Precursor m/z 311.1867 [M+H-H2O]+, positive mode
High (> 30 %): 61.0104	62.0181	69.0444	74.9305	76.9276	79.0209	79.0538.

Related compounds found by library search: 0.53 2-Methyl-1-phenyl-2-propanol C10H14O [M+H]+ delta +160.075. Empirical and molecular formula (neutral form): C18H24N4O2. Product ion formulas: 79.0538 C6H7+; 69.0444 C3H5N2+. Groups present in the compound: amide; alcohol; pyrazole. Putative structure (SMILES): O=C(NC1CC(Cn2cccn2)CC1O)c1cc2n(c1)CCCC2. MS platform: Orbitrap ID-X. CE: NCE 60%.
